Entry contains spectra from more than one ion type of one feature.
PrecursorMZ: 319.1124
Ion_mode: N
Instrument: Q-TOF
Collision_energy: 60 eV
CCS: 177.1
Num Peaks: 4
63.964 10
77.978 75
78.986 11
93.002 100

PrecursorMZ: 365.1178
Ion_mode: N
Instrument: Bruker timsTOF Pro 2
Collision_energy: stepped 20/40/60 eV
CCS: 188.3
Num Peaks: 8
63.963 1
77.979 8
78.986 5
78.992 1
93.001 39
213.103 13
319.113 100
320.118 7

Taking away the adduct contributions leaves 320.1197 from 319.1124 as [M-H]-, 320.1196 from 365.1178 as [M+HCOO]-.
{"formula": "C16H20N2O3S", "fragments": "from the [M-H]- precursor, 93.002 C2H5O2S-; 78.986 CH3O2S-; 77.978 CH2O2S-; 63.964 O2S-", "smiles": "CN(Cc1cccc2ccccc12)C(=O)NCCS(C)(=O)=O", "name": "3-(2-methanesulfonylethyl)-1-methyl-1-[(naphthalen-1-yl)methyl]urea"}
